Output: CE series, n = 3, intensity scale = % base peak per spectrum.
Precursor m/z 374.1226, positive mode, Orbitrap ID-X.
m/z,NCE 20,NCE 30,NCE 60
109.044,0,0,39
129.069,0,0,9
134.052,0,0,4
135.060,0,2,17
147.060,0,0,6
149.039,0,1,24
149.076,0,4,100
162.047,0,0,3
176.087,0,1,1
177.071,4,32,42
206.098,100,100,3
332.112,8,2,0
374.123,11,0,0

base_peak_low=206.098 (C12H13FNO+); base_peak_high=149.076 (C10H10F+)
Question: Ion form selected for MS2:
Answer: [M+H]+
Question: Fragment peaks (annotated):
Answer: 206.098 C12H13FNO+, 177.071 C11H10FO+, 149.076 C10H10F+, 149.039 C9H6FO+, 135.060 C9H8F+, 109.044 C7H6F+
Question: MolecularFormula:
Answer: C20H20FNO3S
Question: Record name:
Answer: Prasugrel
Question: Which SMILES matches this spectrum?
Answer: CC(=O)Oc1cc2c(s1)CCN(C(C(=O)C1CC1)c1ccccc1F)C2
